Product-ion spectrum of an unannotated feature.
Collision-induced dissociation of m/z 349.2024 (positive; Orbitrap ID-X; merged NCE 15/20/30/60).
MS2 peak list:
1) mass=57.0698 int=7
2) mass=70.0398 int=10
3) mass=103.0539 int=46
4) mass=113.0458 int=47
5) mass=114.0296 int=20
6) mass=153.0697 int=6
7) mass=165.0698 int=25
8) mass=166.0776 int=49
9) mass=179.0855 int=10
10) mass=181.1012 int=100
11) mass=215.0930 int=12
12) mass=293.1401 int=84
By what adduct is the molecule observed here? [M+H]+. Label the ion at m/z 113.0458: C3H5N4O+. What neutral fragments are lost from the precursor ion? C4H8 (butene) to 293.1401. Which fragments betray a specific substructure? 57.0698 = butyl cation. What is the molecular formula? C21H24N4O. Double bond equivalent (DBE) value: 12. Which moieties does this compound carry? amide; benzene ring. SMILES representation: CC(C)(C)n1cnc(C(=O)NCC(c2ccccc2)c2ccccc2)n1.
